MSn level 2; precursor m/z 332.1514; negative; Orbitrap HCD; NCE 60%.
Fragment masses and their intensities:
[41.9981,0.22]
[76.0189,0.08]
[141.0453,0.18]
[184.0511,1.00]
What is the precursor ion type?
[M-H]-
Top-ranked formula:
C19H19N5O
Report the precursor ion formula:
C19H18N5O-
Which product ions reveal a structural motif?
41.9981 = cyanate
Ring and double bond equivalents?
13
Which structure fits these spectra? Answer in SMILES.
O=C(Nc1cccc(-c2ccn[nH]2)c1)c1ccc(N2CCCC2)nc1
